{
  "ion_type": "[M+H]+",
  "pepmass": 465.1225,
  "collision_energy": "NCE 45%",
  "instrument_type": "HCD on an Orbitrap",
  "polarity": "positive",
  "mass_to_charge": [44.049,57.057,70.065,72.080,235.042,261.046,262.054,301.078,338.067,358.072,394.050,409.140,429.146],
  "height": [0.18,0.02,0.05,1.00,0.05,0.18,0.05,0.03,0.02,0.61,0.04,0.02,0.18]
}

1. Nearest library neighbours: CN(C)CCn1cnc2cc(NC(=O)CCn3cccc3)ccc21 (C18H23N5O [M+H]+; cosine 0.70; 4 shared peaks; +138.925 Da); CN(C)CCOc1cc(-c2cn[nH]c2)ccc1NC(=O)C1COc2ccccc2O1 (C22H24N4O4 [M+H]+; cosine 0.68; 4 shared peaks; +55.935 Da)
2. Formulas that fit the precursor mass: C18H18ClF5N6O (+0.3 ppm), C18H26ClF4O5P (+2.1 ppm), C14H21ClN8O8 (-4.0 ppm), C11H24ClF3N4O10 (+4.1 ppm); 185 CHNOPSFCl formulas within 5 ppm
3. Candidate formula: C18H18ClF5N6O
4. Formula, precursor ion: C18H19ClF5N6O+
5. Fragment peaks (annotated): 429.146 C18H18F5N6O+; 394.050 C14H10ClF5N5O+; 358.072 C14H9F5N5O+; 262.054 C11H6F2N5O+; 72.080 C4H10N+; 70.065 C4H8N+; 44.049 C2H6N+
6. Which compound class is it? Diazines / Pyrimidines and pyrimidine derivatives
7. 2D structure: CNCCCOc1cc(F)c(-c2c(Cl)nc3ncnn3c2NC(C)C(F)(F)F)c(F)c1
8. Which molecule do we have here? Cevipabulin
